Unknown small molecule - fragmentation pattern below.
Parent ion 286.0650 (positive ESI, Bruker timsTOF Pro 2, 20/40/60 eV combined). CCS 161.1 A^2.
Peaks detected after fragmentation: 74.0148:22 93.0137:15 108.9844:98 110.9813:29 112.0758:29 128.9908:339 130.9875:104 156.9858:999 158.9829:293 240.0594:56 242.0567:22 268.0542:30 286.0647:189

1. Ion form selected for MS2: [M+H]+
2. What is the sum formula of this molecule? C13H13ClFNO3
3. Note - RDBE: 7
4. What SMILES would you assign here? O=C(O)C1CCN(C(=O)c2ccc(Cl)cc2F)CC1
